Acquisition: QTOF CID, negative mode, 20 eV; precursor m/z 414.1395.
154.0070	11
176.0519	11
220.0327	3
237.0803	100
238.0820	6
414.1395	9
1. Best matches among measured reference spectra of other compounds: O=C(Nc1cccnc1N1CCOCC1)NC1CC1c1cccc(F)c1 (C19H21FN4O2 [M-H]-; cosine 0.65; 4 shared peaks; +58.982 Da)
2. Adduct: [M-H]-
3. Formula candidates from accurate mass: C18H24F2N3O4P (-1.1 ppm), C22H23ClFN3O2 (+1.2 ppm), C15H19F6N5O2 (+6.0 ppm), C19H23F2NO7 (+6.1 ppm); 150 CHNOPSFCl formulas within 10 ppm
4. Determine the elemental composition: C22H23ClFN3O2
5. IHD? 12
6. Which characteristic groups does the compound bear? amide; urea; benzene ring; aryl fluoride; aryl chloride
7. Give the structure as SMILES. O=C(NC1CC1c1cccc(F)c1)N1CCCN(C(=O)c2ccc(Cl)cc2)CC1
8. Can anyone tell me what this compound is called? 4-(4-chlorobenzoyl)-N-[(1R,2S)-2-(3-fluorophenyl)cyclopropyl]-1,4-diazepane-1-carboxamide
